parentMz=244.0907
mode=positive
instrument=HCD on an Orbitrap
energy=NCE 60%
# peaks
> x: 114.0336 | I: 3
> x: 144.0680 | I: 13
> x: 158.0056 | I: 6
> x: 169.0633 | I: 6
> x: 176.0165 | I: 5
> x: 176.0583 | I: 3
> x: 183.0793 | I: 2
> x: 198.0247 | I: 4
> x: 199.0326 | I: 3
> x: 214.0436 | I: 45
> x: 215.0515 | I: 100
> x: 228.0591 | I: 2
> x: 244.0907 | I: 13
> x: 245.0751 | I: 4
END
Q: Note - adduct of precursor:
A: [M+H]+
Q: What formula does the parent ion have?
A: C13H14N3S+
Q: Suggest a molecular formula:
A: C13H13N3S
Q: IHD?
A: 9
Q: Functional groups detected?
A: aniline nitrogen, benzene ring, pyridine, thiazole
Q: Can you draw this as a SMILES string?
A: CCCc1nc2c(N)nc3ccccc3c2s1
